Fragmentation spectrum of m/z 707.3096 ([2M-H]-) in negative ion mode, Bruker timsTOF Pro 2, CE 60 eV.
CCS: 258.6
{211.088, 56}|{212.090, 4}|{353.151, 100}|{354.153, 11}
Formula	C20H22N2O4
Precursor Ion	C40H43N4O8-
Name	4-{[(2-cyclopropylquinolin-4-yl)formamido]methyl}oxane-4-carboxylic acid
Smiles	O=C(NCC1(C(=O)O)CCOCC1)c1cc(C2CC2)nc2ccccc12
